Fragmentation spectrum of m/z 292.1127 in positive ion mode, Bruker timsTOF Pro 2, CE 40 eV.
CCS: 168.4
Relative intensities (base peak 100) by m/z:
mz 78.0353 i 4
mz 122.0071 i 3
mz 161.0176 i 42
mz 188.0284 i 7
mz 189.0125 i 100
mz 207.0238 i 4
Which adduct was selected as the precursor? [M+H]+. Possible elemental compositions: C14H17N3O2S (+4.4 ppm), C11H21ClF3NS (+6.5 ppm), C16H18ClNO2 (+9.7 ppm); 38 CHNOPSFCl formulas within 10 ppm. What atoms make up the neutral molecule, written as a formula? C14H17N3O2S. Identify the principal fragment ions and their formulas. 189.0125 C9H5N2OS+; 188.0284 C9H6N3S+; 161.0176 C8H5N2S+. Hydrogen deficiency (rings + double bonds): 8. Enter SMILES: CCC(CCO)NC(=O)c1csc(-c2ccccn2)n1.
